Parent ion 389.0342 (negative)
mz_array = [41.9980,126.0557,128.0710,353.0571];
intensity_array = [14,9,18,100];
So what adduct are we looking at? [M+Cl]-
What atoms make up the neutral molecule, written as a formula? C15H16Cl2N4O2
Precursor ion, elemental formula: C15H16Cl3N4O2-
What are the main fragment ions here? 353.0571 C15H15Cl2N4O2-, 126.0557 C6H8NO2-, 41.9980 CNO-
Key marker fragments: 41.9980 = cyanate
List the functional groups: amide; benzene ring; aryl chloride
Output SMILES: Clc1cc2ncc(NCC3(C(N)=O)CCOCC3)nc2cc1Cl
Instrument: Orbitrap ID-X
Collision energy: NCE 15/20/60 merged
